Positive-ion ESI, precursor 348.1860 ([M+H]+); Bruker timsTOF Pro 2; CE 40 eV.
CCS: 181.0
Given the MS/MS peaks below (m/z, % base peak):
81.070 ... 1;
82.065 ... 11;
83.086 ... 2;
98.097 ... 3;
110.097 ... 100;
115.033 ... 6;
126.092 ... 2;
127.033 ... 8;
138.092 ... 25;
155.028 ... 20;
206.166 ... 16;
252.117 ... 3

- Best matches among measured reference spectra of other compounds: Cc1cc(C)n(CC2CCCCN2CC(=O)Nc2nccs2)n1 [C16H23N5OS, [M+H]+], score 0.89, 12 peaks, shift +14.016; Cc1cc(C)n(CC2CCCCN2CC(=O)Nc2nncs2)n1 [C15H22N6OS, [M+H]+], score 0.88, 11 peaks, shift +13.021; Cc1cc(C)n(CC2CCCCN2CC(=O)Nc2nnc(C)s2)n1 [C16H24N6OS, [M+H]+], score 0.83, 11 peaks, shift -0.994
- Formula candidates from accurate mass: C17H25N5OS (+2.1 ppm), C9H24ClF2N9O (+7.7 ppm), C14H21N9O2 (-8.9 ppm); 35 CHNOPSFCl formulas within 10 ppm
- What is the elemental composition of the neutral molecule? C17H25N5OS
- Annotate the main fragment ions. 252.117 C12H18N3OS+; 206.166 C12H20N3+; 155.028 C6H7N2OS+; 138.092 C8H12NO+; 127.033 C5H7N2S+; 115.033 C4H7N2S+; 110.097 C7H12N+; 82.065 C5H8N+
- Structure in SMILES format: c1csc(N(C)C(=O)CN2CCCCC2Cn2nc(C)cc2C)n1
